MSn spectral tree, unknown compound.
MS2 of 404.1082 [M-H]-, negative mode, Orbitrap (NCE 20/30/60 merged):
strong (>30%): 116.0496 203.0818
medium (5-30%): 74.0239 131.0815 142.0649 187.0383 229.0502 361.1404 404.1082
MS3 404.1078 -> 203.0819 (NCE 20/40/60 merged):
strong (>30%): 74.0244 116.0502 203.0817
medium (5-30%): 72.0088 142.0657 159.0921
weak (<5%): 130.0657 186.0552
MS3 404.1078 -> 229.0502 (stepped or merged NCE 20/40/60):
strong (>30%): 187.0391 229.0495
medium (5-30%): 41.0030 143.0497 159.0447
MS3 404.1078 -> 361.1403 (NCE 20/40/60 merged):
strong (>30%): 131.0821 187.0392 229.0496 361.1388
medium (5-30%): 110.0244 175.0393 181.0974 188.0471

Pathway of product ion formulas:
C22H18N3O3S- -(C11H7NOS)-> C11H11N2O2-
FORMULA	C22H19N3O3S
SMILES	O=C(Cc1csc(-c2ccccc2)n1)NC(Cc1c[nH]c2ccccc12)C(=O)O
NAME	(2R)-3-(1H-indol-3-yl)-2-[2-(2-phenyl-1,3-thiazol-4-yl)acetamido]propanoic acid
